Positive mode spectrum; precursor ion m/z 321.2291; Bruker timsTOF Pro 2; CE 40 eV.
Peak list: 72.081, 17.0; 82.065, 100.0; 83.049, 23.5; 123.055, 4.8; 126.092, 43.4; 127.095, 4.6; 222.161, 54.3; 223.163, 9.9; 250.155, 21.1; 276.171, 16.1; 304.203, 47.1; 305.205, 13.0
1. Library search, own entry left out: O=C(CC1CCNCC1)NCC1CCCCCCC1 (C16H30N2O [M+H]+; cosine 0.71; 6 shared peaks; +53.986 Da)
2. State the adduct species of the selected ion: [M+H]+
3. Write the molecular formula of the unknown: C17H28N4O2
4. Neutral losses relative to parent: H3N (ammonia) to 304.203
5. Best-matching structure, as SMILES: c1(CC2CCN(C(=O)C(C)(C)CN)CC2)nc(C2CCC2)no1
